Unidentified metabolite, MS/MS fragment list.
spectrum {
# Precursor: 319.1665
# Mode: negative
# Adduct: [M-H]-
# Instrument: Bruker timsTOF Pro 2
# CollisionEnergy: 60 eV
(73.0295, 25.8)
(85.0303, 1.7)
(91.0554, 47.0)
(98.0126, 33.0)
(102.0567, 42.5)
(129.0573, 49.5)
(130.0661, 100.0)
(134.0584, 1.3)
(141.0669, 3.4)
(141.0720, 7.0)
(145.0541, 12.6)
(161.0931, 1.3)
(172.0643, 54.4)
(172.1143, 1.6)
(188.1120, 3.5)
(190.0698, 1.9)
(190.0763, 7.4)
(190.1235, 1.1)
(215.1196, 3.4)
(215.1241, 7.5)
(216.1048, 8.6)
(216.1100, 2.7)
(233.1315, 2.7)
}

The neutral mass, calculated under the [M-H]- assumption, is 319.1665 + 1.0073 = 320.1738 Da.
Candidates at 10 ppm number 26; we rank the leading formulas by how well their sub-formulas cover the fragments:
C17H24N2O4 +0.5 ppm, 96%
C13H20N8O2 +8.9 ppm, 85%
C15H21FN6O -7.2 ppm, 64%
Top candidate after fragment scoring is C17H24N2O4 at +0.5 ppm with RDBE 7.
Assign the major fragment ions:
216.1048 C13H14NO2-, loss of C4H9NO2
190.0763 C10H10N2O2-, loss of C7H13O2
172.0643 C10H8N2O-, loss of C7H15O3
145.0541 C9H7NO-, loss of C8H16NO3
130.0661 C9H8N-, loss of C8H15NO4
129.0573 C6H9O3-, loss of C11H14N2O
102.0567 C4H8NO2-, loss of C13H15NO2
91.0554 C7H7-, loss of C10H16N2O4
73.0295 C3H5O2-, loss of C14H18N2O2
Fragment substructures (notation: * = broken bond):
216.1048 *C(=O)C(NC(=O)c1cccc(C)c1)C(C)C
190.0763 *NC(=O)C(*)NC(=O)c1cccc(C)c1
145.0541 *C(*)NC(=O)c1cccc(C)c1
102.0567 *NCC(C)C(=O)O
Structure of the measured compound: 2-methyl-3-{3-methyl-2-[(3-methylphenyl)formamido]butanamido}propanoic acid, C17H24N2O4, Cc1cccc(C(=O)NC(C(=O)NCC(C)C(=O)O)C(C)C)c1.
